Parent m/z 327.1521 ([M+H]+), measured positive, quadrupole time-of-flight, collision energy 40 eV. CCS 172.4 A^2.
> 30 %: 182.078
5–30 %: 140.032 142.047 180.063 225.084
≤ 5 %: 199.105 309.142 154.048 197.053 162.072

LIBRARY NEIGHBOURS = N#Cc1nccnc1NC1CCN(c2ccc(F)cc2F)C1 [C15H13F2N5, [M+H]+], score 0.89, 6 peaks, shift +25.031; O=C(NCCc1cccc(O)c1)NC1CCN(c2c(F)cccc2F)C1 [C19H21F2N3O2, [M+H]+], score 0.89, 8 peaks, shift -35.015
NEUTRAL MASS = 326.1442
FORMULA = C16H20F2N2O3
FRAGMENTS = 182.078 C10H10F2N+, 142.047 C7H6F2N+, 140.032 C7H4F2N+
GROUPS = carboxylic acid, amide, aniline nitrogen, benzene ring, pyrrolidine, aryl fluoride
SMILES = CC(C)(CC(=O)NC1CCN(c2ccc(F)cc2F)C1)C(=O)O
